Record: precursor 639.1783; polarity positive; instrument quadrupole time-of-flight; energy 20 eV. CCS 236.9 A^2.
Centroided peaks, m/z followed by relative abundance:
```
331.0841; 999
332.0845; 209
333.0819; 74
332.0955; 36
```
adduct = [2M+Na]+
formula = C13H16N4O3S
